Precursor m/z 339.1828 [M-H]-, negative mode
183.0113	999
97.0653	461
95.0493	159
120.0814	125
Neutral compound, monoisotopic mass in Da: 340.1899. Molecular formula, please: C19H24N4O2. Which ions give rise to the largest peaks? 120.0814 C8H10N-; 97.0653 C6H9O-. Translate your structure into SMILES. O=C(NC1CC1)C(c1ccccc1)n1cc(C2(O)CCCCC2)nn1. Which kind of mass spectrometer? Orbitrap ID-X. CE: NCE 60%.
